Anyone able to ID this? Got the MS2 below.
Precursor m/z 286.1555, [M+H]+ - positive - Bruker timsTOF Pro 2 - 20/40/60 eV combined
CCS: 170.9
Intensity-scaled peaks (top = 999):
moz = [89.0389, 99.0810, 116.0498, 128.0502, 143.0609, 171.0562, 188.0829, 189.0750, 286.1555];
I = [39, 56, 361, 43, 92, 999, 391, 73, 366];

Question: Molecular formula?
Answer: C16H19N3O2
Question: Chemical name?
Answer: N-[(2-methyloxolan-2-yl)methyl]-2-phenyl-1H-imidazole-4-carboxamide
Question: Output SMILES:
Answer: CC1(CNC(=O)c2c[nH]c(-c3ccccc3)n2)CCCO1
